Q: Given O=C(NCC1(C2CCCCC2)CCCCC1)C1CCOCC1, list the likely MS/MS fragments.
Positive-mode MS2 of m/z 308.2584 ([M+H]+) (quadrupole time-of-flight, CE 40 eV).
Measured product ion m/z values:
mz,intensity,formula
67.055,4,C5H7+
81.071,20,C6H9+
83.087,51,C6H11+
85.066,61,C5H9O+
95.086,29,C7H11+
97.102,100,C7H13+
109.102,24,C8H13+
111.118,3,C8H15+
112.076,3,C6H10NO+
113.061,24,C6H9O2+
123.118,24,C9H15+
130.087,12,C6H12NO2+
137.133,4,C10H17+
179.180,10,C13H23+
196.207,14,C13H26N+
308.259,13,C19H34NO2+
CCS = 180.9
